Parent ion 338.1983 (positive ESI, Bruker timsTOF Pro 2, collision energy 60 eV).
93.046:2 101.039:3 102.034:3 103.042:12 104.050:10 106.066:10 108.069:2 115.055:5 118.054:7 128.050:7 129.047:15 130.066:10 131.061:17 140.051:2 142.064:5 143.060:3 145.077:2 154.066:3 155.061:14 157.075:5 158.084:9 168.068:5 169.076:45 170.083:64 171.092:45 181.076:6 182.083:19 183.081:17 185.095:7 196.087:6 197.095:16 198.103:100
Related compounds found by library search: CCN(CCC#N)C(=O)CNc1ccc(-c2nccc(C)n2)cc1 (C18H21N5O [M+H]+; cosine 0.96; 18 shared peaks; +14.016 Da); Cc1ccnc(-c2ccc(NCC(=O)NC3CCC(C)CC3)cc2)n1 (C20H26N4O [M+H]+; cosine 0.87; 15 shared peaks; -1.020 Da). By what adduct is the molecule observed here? [M+H]+. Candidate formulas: C19H23N5O (+2.3 ppm), C17H28N3O2P (-2.6 ppm), C17H33Cl2NO (-8.6 ppm); 22 CHNOPSFCl formulas within 10 ppm. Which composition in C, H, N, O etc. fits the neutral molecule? C19H23N5O. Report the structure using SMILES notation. CCN(CC(C)C#N)C(=O)CNc1ccc(-c2nccc(C)n2)cc1.
